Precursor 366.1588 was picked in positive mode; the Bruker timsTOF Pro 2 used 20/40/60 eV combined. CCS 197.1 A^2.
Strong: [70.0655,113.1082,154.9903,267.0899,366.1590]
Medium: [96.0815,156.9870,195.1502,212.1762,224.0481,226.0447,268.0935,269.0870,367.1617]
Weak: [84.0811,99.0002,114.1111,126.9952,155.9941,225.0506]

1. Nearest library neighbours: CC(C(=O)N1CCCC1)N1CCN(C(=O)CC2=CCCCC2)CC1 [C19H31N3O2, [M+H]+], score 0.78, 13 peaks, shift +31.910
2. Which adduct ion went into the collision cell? [M+H]+
3. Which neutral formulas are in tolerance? C9H17F6N9 (+1.1 ppm), C16H23N5O3S (-1.7 ppm), C18H24ClN3O3 (+2.5 ppm), C13H21F6N3O2 (-6.2 ppm); 72 CHNOPSFCl formulas within 10 ppm
4. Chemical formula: C18H24ClN3O3
5. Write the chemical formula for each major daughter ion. 267.0899 C13H16ClN2O2+, 224.0481 C11H11ClNO2+, 212.1762 C11H22N3O+, 195.1502 C11H19N2O+, 154.9903 C7H4ClO2+, 113.1082 C6H13N2+, 96.0815 C6H10N+, 70.0655 C4H8N+
6. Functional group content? amide, phenol, tertiary amine, benzene ring, piperidine, pyrrolidine, aryl chloride
7. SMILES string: N(C(=O)c1cc(Cl)ccc1O)C1CCN(CC(=O)N2CCCC2)CC1
